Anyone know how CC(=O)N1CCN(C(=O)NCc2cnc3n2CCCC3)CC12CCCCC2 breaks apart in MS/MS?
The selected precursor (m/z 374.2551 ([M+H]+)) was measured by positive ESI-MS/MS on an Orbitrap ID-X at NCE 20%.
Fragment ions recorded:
dominant (above 30% of base peak) | 374.255; 135.092
intermediate (5-30%) | 123.092; 178.098
